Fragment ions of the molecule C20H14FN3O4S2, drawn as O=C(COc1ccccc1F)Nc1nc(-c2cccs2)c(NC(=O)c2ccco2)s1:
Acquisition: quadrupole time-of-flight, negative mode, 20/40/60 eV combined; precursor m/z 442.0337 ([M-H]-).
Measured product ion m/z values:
+++, 30-100%: [290.0069, 442.0342]
++, 5-30%: [111.0252, 178.9742, 193.9850, 218.9932, 287.9913, 330.0015]
+, 0-5%: [135.0201, 161.0053, 220.9729, 221.9800]
Ion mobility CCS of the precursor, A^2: 203.5
